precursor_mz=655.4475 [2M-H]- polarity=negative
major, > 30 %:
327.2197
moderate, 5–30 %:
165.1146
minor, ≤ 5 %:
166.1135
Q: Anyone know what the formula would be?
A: C19H28N4O
Q: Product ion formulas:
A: 327.2197 C19H27N4O-; 165.1146 C8H13N4-
Q: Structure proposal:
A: Cc1nc(C2CCCN(C(=O)C3C4CC5CC(C4)CC3C5)C2)n[nH]1
Q: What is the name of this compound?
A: 1-(adamantane-2-carbonyl)-3-(5-methyl-1H-1,2,4-triazol-3-yl)piperidine
Q: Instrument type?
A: Bruker timsTOF Pro 2
Q: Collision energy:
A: 20/40/60 eV combined
Q: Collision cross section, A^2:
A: 257.2
